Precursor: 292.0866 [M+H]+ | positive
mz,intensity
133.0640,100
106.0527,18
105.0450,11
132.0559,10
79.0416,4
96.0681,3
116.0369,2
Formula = C12H13N5O2S
Fragments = 132.0559 C7H6N3+, 79.0416 C5H5N+
Groups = aniline nitrogen; sulfonamide; benzene ring; pyrazole
Name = N-(1H-indazol-4-yl)-1,3-dimethyl-1H-pyrazole-4-sulfonamide
Smiles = Cc1nn(C)cc1S(=O)(=O)Nc1cccc2[nH]ncc12
Instrument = Bruker timsTOF Pro 2
Collision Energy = 40 eV
Ccs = 166.7
